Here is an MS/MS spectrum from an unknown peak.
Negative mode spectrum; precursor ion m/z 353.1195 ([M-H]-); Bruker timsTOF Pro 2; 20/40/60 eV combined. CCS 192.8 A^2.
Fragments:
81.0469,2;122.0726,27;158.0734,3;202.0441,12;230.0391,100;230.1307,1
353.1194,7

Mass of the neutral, [M-H]- basis: 353.1195 + 1.0073 = 354.1268 Da
Taking C17H18N6OS from the 87 candidates at 10 ppm (+1.4 ppm error, RDBE 12).
Candidate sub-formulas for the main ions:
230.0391 C11H8N3OS-, loss of C6H9N3
202.0441 C10H8N3S-, loss of C7H9N3O
158.0734 C9H8N3-, loss of C8H9N3OS
The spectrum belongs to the C17H18N6OS compound Cc1cccc(-c2nnc(Sc3cc(C)nc(C)n3)n2CC(N)=O)c1.
